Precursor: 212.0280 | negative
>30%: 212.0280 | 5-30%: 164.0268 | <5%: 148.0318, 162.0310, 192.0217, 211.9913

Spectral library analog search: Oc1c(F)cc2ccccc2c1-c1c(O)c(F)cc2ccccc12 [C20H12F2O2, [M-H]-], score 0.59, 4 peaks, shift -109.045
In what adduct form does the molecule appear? [M-H]-
Computed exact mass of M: 213.0350
Determine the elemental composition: C8H5F2N3O2
Ion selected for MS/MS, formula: C8H4F2N3O2-
Exercise: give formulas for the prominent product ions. 192.0217 C8H3FN3O2-, 164.0268 C7H3FN3O-
Connectivity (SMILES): O=C(O)c1cnc2ccnn2c1C(F)F
Instrument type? Orbitrap ID-X
Collision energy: NCE 20
